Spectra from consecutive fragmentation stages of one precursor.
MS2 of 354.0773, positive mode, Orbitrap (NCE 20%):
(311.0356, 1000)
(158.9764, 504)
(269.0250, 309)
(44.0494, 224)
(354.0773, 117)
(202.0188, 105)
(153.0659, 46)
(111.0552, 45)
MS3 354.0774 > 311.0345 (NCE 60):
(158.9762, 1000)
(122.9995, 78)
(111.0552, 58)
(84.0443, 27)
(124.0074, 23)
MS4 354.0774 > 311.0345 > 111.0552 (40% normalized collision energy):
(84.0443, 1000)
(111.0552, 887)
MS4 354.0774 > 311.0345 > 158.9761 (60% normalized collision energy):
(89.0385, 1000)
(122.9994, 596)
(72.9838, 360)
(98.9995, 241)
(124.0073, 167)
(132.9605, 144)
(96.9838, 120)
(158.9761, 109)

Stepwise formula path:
C16H18Cl2N3O2+ -(C2H5N)-> C14H13Cl2N2O2+ -(C9H6Cl2O)-> C5H7N2O+
C16H18Cl2N3O2+ -(C2H5N)-> C14H13Cl2N2O2+ -(C7H8N2O2)-> C7H5Cl2+
Question: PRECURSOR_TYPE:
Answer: [M+H]+
Question: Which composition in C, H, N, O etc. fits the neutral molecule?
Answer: C16H17Cl2N3O2
Question: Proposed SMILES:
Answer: c1cc(=O)n(Cc2ccc(Cl)c(Cl)c2)cc1NC(=O)CC(C)N
